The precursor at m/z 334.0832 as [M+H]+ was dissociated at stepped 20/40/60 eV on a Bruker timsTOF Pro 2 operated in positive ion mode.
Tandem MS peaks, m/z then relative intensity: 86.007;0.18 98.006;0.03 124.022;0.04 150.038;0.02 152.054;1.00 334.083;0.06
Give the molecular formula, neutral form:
C16H13F2N3OS
SMILES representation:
s1ccnc1C1(NC(=O)c2c(F)cc(C#N)cc2F)CCCC1
Assigned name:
4-cyano-2,6-difluoro-N-[1-(1,3-thiazol-2-yl)cyclopentyl]benzamide
